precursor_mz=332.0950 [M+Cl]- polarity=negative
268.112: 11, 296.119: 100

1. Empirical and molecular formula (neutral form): C12H19N5O2S
2. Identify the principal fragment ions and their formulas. 296.119 C12H18N5O2S-
3. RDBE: 6
4. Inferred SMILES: CC(C)(C)C(=O)N1CCN(C(=O)Nc2cnns2)CC1
5. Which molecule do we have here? 4-(2,2-dimethylpropanoyl)-N-(1,2,3-thiadiazol-5-yl)piperazine-1-carboxamide
6. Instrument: Orbitrap ID-X
7. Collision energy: 20% (normalized)
